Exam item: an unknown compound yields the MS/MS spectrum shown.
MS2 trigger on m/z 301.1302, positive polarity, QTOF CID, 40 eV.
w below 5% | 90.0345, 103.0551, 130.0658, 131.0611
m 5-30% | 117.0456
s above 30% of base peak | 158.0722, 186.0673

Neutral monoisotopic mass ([M+H]+): 301.1302 - 1.0073 = 300.1229 Da
Considering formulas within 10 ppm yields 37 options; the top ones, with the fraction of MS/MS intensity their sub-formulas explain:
C12H17FN4O4 -1.5 ppm, 100%
C15H16N4O3 +2.3 ppm, 100%
C13H21N2O4P -3.2 ppm, 100%
C15H16F4N2 -6.8 ppm, 100%
The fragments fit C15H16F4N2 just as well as C15H16N4O3, but the true formula is C15H16N4O3 (+2.3 ppm, RDBE 10).
Main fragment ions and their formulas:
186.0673 C10H8N3O+, loss of C5H9NO2
158.0722 C9H8N3+, loss of C6H9NO3
90.0345 C6H4N+, loss of C9H13N3O3
Interpreted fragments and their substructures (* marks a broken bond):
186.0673 *C(=O)c1ccc(-c2nnc(C)[nH]2)cc1
158.0722 *c1ccc(-c2nnc(C)[nH]2)cc1
Output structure Cc1nnc(-c2ccc(C(=O)N3CCC(C(=O)O)C3)cc2)[nH]1, formula C15H16N4O3.
WARNING: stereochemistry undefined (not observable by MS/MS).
